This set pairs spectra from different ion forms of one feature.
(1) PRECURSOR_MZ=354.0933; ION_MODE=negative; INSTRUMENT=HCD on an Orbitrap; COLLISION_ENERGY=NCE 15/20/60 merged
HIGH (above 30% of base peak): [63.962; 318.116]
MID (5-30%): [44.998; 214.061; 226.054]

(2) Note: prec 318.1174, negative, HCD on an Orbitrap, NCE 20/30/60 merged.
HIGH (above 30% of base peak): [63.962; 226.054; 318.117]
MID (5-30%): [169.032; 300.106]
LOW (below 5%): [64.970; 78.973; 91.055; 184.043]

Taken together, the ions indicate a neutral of 319.1239 from 354.0933 as [M+Cl]-, 319.1247 from 318.1174 as [M-H]-.
Suggest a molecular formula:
C17H21NO3S
Which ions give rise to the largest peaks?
from the [M-H]- precursor, 300.106 C17H18NO2S-, 226.054 C10H12NO3S-, 184.043 C8H10NO2S-, 169.032 C8H9O2S-, 63.962 O2S-
Best-matching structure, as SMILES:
Cc1cccc(CS(=O)(=O)NCC(O)Cc2ccccc2)c1
